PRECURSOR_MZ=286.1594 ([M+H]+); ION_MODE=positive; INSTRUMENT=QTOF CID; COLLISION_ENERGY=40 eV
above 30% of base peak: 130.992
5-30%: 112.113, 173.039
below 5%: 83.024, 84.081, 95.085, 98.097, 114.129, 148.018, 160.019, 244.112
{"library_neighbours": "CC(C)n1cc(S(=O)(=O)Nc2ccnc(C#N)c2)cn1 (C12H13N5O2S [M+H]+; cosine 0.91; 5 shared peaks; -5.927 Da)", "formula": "C13H23N3O2S", "groups": "sulfonamide; pyrazole", "smiles": "C1CCCCC(C)N1S(=O)(=O)c1cnn(C(C)C)c1"}
